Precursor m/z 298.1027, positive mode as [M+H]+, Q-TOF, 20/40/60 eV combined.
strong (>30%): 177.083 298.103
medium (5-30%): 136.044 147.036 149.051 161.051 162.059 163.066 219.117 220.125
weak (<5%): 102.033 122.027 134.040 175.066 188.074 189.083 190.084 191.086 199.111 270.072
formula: C13H16FN3O2S
smiles: CS(=O)(=O)N1CCCN(c2ccc(C#N)cc2F)CC1
